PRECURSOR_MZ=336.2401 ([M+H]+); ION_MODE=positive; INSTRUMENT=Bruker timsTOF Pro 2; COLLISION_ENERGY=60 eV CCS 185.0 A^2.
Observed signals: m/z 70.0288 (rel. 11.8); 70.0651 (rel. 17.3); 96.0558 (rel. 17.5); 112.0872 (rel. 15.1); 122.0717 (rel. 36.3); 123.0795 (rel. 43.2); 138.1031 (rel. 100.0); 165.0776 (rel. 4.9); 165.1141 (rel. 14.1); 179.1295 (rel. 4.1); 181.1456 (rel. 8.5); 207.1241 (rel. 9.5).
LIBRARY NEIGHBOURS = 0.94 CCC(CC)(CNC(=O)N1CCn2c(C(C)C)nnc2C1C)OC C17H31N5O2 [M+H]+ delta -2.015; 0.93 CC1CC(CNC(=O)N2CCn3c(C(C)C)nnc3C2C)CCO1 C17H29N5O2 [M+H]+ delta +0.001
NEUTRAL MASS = 335.2321
FORMULA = C17H29N5O2
GROUPS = urea
SMILES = CC(C)c1nnc2n1CCN(C(=O)NCC1CC(C)(C)CO1)C2C
